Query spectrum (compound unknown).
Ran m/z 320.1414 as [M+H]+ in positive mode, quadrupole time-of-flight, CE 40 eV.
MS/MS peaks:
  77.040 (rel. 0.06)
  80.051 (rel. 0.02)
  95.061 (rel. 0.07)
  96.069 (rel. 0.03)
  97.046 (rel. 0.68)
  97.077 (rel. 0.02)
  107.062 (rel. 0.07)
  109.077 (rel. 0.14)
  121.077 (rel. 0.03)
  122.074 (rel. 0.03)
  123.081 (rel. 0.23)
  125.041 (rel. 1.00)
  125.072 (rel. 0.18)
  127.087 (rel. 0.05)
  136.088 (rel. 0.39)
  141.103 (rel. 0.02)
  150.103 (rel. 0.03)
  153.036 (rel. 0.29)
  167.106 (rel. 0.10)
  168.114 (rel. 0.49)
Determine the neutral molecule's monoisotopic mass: 319.1332. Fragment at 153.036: C8H6FO2+. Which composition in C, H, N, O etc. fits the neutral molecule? C16H18FN3O3. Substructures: carboxylic acid; tertiary amine; benzene ring; morpholine; pyrazole; aryl fluoride. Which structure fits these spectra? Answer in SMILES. Cn1cc(C2CN(C(C(=O)O)c3ccc(F)cc3)CCO2)cn1.
